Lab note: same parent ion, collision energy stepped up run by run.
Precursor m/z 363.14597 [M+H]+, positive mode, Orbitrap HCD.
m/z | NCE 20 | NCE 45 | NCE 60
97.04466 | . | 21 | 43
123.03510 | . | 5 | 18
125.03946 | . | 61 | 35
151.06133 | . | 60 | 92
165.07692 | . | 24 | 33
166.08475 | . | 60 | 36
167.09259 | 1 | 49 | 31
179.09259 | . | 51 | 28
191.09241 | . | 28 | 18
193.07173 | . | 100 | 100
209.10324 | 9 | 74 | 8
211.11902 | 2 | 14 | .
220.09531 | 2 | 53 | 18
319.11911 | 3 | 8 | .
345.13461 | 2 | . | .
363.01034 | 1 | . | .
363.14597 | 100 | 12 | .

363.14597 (C17H20FN4O4+) is most intense at low collision energy but is overtaken by 193.07173 (C8H9N4O2+) at high collision energy.
Note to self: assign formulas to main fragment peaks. 220.09531 C10H12N4O2+; 211.11902 C9H15N4O2+; 209.10324 C9H13N4O2+; 193.07173 C8H9N4O2+; 191.09241 C9H11N4O+; 179.09259 C8H11N4O+; 167.09259 C7H11N4O+; 166.08475 C7H10N4O+
Predicted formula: C17H19FN4O4
Can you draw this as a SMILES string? Cn1ncc(NC(=O)COc2ccc(F)cc2)c(N2CCOCC2)c1=O
